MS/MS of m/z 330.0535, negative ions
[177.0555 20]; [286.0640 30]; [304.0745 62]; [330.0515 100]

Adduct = [M-H]-
Candidate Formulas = C11H6F5N7 (+0.9 ppm), C17H14ClNO4 (-1.1 ppm), C18H15ClFNS (+3.0 ppm), C10H14ClN7O2S (-3.2 ppm), C10H19ClFN3O2S2 (+5.0 ppm); 41 CHNOPSFCl formulas within 5 ppm
Formula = C17H14ClNO4
Fragments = 286.0640 C16H13ClNO2-
Rdbe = 11
Groups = carboxylic acid; imide; benzene ring; aryl chloride
Smiles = O=C(O)c1cc(N2C(=O)C3C4C=CC(CC4)C3C2=O)ccc1Cl
Instrument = Orbitrap ID-X
Collision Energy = NCE 15/20/30/60 merged
